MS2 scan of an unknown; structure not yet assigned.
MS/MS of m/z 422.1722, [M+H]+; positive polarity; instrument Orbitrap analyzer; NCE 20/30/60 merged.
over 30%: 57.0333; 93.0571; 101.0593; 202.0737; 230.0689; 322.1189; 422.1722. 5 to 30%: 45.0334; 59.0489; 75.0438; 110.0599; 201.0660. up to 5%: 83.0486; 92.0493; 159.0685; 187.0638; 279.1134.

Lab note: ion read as [M+H]+, so M = 422.1722 - 1.0073 = 421.1649 Da.
Note: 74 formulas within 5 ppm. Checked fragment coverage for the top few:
C16H23N9O3S +1.1 ppm, 99%
C16H28F4NO5P +1.9 ppm, 98%
C23H23N3O5 +2.7 ppm, 99%
Rather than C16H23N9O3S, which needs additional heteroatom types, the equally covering C23H23N3O5 is selected (+2.7 ppm, RDBE 14).
Major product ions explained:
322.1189 C18H16N3O3+, loss of C5H8O2
230.0689 C12H10N2O3+, loss of C11H14NO2
202.0737 C11H10N2O2+, loss of C12H14NO3
110.0599 C6H8NO+, loss of C17H16N2O4
101.0593 C5H9O2+, loss of C18H15N3O3
93.0571 C6H7N+, loss of C17H17N2O5
75.0438 C3H7O2+, loss of C20H17N3O3
57.0333 C3H5O+, loss of C20H19N3O4
45.0334 C2H5O+, loss of C21H19N3O4
Putative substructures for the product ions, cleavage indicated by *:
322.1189 *Oc1cc2n(c(=O)n1)CCc1cc(OCc3ccccn3)ccc1-2
230.0689 *Oc1ccc2c(c1)CCn1c-2cc(O*)nc1=O
110.0599 *OCc1ccccn1
101.0593 *CC1COCCO1
The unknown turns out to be GPR84 antagonist 8; its formula is C23H23N3O5 and its SMILES is O=c1nc(OCC2COCCO2)cc2n1CCc1cc(OCc3ccccn3)ccc1-2.
